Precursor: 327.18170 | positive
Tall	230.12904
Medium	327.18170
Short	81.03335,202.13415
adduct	[M+H]+
candidate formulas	C18H22N4O2 (+0.5 ppm), C18H30OS2 (+1.9 ppm), C15H26ClF3N2 (+2.3 ppm); 16 CHNOPSFCl formulas within 5 ppm
formula	C18H22N4O2
fragments	230.12904 C13H16N3O+, 81.03335 C5H5O+
smiles	O=C(NCc1ccco1)C1CCCN(c2cc3c(nn2)CCC3)C1
instrument	Orbitrap ID-X
collision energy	NCE 30
